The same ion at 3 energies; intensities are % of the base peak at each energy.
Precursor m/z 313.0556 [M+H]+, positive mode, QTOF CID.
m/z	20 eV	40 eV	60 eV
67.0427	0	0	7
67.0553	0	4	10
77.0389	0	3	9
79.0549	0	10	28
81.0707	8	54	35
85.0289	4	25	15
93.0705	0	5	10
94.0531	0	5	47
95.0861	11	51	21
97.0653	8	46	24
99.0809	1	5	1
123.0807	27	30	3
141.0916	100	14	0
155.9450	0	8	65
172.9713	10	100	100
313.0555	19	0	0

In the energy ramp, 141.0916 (C8H13O2+) starts as the base peak and 172.9713 (C5H6BrN2+) ends as it.
Formula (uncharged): C13H17BrN2O2. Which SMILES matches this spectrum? O=C(CCC1CCCCO1)Nc1ccc(Br)cn1.
